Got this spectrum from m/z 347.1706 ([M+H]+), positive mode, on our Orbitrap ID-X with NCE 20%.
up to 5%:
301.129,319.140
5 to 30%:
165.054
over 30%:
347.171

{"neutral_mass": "346.1641", "formula": "C17H22N4O4", "groups": "amide; methoxy; benzene ring; pyrimidine", "smiles": "CCOc1ncc(NC(=O)c2ccc(OC)c(OC)c2)c(N(C)C)n1"}
